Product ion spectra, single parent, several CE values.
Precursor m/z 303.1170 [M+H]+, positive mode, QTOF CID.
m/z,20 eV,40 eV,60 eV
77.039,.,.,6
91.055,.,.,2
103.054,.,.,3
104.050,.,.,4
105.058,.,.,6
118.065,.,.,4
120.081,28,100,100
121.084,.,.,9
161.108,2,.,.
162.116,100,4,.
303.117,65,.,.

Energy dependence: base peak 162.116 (C10H14N2+) at low CE -> 120.081 (C8H10N+) at high CE.
fragments	162.116 C10H14N2+, 120.081 C8H10N+
formula	C16H18N2O2S
smiles	O=S(=O)(c1ccccc1)N1CCN(c2ccccc2)CC1
